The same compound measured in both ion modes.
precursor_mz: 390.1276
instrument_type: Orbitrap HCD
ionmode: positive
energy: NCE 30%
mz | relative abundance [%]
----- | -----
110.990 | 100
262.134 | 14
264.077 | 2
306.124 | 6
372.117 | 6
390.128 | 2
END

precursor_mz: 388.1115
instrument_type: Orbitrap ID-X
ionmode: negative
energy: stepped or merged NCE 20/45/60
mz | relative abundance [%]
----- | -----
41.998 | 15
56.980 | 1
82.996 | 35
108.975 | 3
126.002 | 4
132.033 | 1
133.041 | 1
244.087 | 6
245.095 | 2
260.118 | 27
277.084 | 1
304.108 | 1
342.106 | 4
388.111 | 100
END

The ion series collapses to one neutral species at 389.1203 from 390.1276 as [M+H]+; 389.1188 from 388.1115 as [M-H]-.
FORMULA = C22H19N3O2S
FRAGMENTS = from the [M-H]- precursor, 260.118 C17H14N3-, 244.087 C16H10N3-, 126.002 C5H4NOS-, 82.996 C4H3S-, 41.998 CNO-
CLASS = Benzenoids > Benzene and substituted derivatives > Anilides
SMILES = CC(C)c1ccc(NC(=O)c2cccs2)c(-c2nc3ccccc3[nH]c2=O)c1
